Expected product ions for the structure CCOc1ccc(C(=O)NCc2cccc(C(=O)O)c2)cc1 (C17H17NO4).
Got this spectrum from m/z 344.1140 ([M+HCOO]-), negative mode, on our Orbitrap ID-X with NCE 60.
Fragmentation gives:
41.9981 423 CNO-
93.0340 999 C6H5O-
135.0321 61 C7H5NO2-
164.0710 345 C9H10NO2-
210.0919 37 C14H12NO-
226.0867 203 C14H12NO2-
